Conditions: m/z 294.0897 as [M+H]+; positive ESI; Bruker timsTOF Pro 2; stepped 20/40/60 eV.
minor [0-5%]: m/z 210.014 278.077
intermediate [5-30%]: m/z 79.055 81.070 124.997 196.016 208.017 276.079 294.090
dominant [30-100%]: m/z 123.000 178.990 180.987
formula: C15H16ClNO3
smiles: O=C(NCC(CO)C1CC1)c1oc2ccccc2c1Cl
